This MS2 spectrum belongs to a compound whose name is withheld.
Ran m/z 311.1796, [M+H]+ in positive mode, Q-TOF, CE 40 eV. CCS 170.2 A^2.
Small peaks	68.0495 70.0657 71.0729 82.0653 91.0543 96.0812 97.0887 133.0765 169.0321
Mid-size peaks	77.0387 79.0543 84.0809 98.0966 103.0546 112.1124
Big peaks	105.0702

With [M+H]+ as the ion type, we get M = 311.1796 - 1.0073 = 310.1723.
25 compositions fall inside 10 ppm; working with C16H26N2O2S (+2.7 ppm; RDBE 5).
Interpretation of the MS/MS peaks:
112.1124 C7H14N+, loss of C9H13NO2S
105.0702 C8H9+, loss of C8H18N2O2S
103.0546 C8H7+, loss of C8H20N2O2S
98.0966 C6H12N+, loss of C10H15NO2S
96.0812 C6H10N+, loss of C10H17NO2S
84.0809 C5H10N+, loss of C11H17NO2S
79.0543 C6H7+, loss of C10H20N2O2S
77.0387 C6H5+, loss of C10H22N2O2S; phenyl
Assigned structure c1cc(C)cc(S(=O)(=O)N(C)CC2(N(C)C)CCC2)c1C; molecular formula C16H26N2O2S.
